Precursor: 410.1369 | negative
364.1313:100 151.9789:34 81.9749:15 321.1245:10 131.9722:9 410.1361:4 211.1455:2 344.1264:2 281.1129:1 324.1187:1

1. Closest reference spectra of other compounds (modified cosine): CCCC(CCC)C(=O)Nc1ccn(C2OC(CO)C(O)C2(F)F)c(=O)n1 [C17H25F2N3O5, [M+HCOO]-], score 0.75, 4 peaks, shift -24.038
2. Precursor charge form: [M+HCOO]-
3. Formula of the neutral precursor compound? C15H22F3N3O2S
4. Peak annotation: 364.1313 C15H21F3N3O2S-; 321.1245 C14H20F3N2OS-; 151.9789 C4HF3NS-; 131.9722 C4F2NS-; 81.9749 C3NS-
5. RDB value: 5
6. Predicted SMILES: c1(CNC(=O)NCC2CCCOC2C(C)C)nc(C(F)(F)F)cs1
7. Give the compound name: 1-{[2-(propan-2-yl)oxan-3-yl]methyl}-3-{[4-(trifluoromethyl)-1,3-thiazol-2-yl]methyl}urea
8. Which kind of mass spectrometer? Bruker timsTOF Pro 2
9. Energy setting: stepped 20/40/60 eV
10. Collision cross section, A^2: 208.6
